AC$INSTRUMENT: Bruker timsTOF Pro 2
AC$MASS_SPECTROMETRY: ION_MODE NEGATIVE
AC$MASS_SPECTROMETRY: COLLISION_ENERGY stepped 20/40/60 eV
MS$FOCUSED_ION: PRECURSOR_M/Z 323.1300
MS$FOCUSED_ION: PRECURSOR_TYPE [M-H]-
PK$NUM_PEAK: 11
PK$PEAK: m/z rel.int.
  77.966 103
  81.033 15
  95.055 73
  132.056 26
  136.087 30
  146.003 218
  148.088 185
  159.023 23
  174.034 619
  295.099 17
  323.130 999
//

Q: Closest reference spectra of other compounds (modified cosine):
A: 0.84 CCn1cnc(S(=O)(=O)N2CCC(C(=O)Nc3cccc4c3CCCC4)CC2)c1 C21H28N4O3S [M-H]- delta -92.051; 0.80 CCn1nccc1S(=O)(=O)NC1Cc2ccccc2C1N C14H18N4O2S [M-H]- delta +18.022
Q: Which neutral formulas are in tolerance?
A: C13H20N6O2S (+1.3 ppm), C18H25FS2 (-2.8 ppm), C13H22F6S (+8.1 ppm); 47 CHNOPSFCl formulas within 10 ppm
Q: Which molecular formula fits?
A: C13H20N6O2S
Q: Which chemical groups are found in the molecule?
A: sulfonamide; piperidine; imidazole
Q: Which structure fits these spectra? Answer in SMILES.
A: CCn1cnc(S(=O)(=O)N2CCCCC2c2n[nH]c(C)n2)c1
